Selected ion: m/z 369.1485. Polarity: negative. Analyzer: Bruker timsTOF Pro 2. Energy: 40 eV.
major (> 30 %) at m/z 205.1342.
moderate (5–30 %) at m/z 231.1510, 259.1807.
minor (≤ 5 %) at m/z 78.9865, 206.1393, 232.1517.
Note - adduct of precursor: [M+HCOO]-
What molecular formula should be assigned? C16H24N2O3S
2D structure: c1(C)cc(C)cc(C(C)NC(=O)CN2CCS(=O)(=O)CC2)c1
